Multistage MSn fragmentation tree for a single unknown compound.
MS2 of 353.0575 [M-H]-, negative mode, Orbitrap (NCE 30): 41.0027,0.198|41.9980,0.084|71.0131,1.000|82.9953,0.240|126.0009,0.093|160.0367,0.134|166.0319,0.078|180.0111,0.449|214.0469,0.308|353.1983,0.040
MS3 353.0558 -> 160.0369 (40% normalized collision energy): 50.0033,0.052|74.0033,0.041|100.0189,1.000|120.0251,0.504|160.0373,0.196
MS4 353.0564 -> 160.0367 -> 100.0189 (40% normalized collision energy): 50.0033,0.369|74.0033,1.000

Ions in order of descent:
C16H12F3N2O2S- -(C9H7NO2S)-> C7H5F3N-
Based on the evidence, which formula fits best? C16H13F3N2O2S
Compound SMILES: O=C(Nc1ccccc1C(F)(F)F)C1CN(C(=O)c2cccs2)C1
